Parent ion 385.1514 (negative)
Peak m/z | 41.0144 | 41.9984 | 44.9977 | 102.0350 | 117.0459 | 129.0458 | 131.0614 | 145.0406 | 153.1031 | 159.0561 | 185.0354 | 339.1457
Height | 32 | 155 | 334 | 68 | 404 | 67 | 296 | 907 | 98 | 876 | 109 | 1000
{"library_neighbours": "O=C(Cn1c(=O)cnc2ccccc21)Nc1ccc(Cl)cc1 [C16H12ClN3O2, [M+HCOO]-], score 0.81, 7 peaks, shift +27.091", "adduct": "[M+HCOO]-", "formula": "C18H20N4O3", "fragments": "339.1457 C18H19N4O3-; 159.0561 C9H7N2O-; 145.0406 C8H5N2O-", "neutral_losses": "CH2O2 (formic acid from the adduct) to 339.1457", "smiles": "O=C(NC1CC1)C1CCCN1C(=O)Cn1c(=O)cnc2ccccc21", "instrument": "Orbitrap ID-X, MSn scans merged into one pseudo-MS2", "collision_energy": "stepped or merged NCE 15/20/40/60"}
